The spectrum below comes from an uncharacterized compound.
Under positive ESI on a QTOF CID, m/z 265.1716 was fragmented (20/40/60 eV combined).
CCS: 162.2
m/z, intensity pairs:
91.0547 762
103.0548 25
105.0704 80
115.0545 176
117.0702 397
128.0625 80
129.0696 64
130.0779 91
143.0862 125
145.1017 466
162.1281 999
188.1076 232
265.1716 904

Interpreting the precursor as [M+H]+ gives M = 265.1716 - 1.0073, i.e. 264.1643 Da.
My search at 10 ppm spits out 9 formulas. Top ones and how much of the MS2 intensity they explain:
C15H21FN2O +2.0 ppm, 100%
C18H20N2 +6.3 ppm, 93%
C15H24N2S -6.4 ppm, 93%
m/z 188.1076 unexplained by C18H20N2; explained by C15H21FN2O as C12H14NO+.
best_formula=C15H21FN2O ppm_error=+2.0 rdbe=6
Sub-formulas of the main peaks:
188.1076 C12H14NO+, loss of C3H8FN
162.1281 C11H16N+, loss of C4H6FNO
145.1017 C11H13+, loss of C4H9FN2O
130.0779 C10H10+, loss of C5H12FN2O
128.0625 C10H8+, loss of C5H14FN2O
117.0702 C9H9+, loss of C6H13FN2O
115.0545 C9H7+, loss of C6H15FN2O
105.0704 C8H9+, loss of C7H13FN2O
91.0547 C7H7+, loss of C8H15FN2O; benzyl/tropylium
Suggested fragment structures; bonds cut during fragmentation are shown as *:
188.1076 *C(=O)N1CCC(Cc2ccccc2)C1
162.1281 *N1CCC(Cc2ccccc2)C1
145.1017 *CCC(C*)Cc1ccccc1
105.0704 *C(*)Cc1ccccc1
Compound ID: 3-benzyl-N-(3-fluoropropyl)pyrrolidine-1-carboxamide; molecular formula C15H21FN2O; SMILES O=C(NCCCF)N1CCC(Cc2ccccc2)C1
